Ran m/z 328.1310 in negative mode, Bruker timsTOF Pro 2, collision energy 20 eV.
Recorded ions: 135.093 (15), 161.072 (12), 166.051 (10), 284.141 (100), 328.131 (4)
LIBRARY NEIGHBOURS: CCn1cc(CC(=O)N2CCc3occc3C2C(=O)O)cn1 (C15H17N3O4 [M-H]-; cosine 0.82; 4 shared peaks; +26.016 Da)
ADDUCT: [M-H]-
FORMULA: C17H19N3O4
FRAGMENTS: 284.141 C16H18N3O2-; 161.072 C9H9N2O-; 135.093 C8H11N2-
RDBE: 10
SMILES: O=C(O)C1c2ccoc2CCN1C(=O)Cc1n[nH]c2c1CCCC2
NAME: 5-[2-(4,5,6,7-tetrahydro-1H-indazol-3-yl)acetyl]-4H,5H,6H,7H-furo[3,2-c]pyridine-4-carboxylic acid
